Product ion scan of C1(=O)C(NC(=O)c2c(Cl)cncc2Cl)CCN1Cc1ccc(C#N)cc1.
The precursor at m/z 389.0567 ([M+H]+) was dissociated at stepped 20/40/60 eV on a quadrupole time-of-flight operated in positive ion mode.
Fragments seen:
89.039(89), 109.980(46), 111.995(22), 116.050(1000), 118.946(27), 145.957(75), 147.972(47), 172.967(29), 173.951(169), 199.087(495), 371.046(129), 389.057(228)
CCS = 193.1
